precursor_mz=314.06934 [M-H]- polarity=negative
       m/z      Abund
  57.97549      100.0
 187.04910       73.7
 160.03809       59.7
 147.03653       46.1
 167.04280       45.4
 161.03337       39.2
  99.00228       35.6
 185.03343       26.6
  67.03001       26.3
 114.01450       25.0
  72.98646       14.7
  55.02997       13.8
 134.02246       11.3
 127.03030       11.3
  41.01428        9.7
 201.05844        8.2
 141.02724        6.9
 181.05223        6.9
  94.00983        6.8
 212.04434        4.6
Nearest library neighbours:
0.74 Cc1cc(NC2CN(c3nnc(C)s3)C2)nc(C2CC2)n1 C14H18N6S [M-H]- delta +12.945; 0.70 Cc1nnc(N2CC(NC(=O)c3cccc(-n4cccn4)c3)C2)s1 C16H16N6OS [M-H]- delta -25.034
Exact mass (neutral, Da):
315.0766
Empirical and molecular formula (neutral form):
C12H12F3N5S
Which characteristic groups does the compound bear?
pyridine, trifluoromethyl
Canonical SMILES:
Cc1nnc(N2CC(Nc3ccc(C(F)(F)F)cn3)C2)s1
MS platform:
Orbitrap ID-X
Energy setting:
NCE 60%
